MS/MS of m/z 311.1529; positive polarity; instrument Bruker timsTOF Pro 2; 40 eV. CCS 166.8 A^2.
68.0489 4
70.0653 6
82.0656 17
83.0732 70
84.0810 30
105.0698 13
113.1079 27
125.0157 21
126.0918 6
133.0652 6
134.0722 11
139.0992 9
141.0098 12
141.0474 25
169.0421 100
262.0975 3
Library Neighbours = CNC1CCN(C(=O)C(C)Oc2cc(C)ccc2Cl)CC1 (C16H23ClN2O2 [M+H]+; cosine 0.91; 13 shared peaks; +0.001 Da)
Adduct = [M+H]+
Neutral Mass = 310.1448
Formula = C16H23ClN2O2
Fragments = 169.0421 C9H10ClO+; 141.0474 C8H10Cl+; 125.0157 C7H6Cl+; 113.1079 C6H13N2+; 105.0698 C8H9+; 84.0810 C5H10N+; 83.0732 C5H9N+; 82.0656 C5H8N+
Smiles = CNC1CCN(C(=O)C(C)Oc2ccc(Cl)cc2C)CC1
